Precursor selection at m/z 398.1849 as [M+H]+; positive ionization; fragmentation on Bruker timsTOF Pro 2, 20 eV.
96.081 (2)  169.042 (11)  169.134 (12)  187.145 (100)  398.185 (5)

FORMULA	C19H28ClN3O4
SMILES	CCOc1cc(Cl)ccc1CNC(=O)N1CCCC(O)(CC(=O)N(C)C)C1
NAME	N-[(4-chloro-2-ethoxyphenyl)methyl]-3-[(dimethylcarbamoyl)methyl]-3-hydroxypiperidine-1-carboxamide
